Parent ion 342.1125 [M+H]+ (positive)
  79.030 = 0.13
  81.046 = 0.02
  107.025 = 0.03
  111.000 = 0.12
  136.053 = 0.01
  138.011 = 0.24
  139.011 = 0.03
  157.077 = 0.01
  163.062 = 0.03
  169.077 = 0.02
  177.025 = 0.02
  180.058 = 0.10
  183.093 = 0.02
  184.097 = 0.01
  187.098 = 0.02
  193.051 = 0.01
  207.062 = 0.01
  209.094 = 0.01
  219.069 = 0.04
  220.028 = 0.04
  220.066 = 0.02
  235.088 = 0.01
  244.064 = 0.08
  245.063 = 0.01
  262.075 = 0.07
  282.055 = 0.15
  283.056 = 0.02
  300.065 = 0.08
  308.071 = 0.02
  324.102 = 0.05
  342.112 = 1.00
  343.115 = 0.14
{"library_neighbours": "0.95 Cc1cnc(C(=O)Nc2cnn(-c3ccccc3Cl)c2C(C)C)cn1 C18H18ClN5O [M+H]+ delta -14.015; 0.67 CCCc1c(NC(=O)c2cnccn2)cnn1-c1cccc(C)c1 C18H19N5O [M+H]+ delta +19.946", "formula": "C17H16ClN5O", "rdbe": "12", "name": "N-[1-(4-chlorophenyl)-5-(propan-2-yl)-1H-pyrazol-4-yl]pyrazine-2-carboxamide", "smiles": "CC(C)c1c(NC(=O)c2cnccn2)cnn1-c1ccc(Cl)cc1", "instrument": "Bruker timsTOF Pro 2", "collision_energy": "20/40/60 eV combined", "ccs": "183.3"}
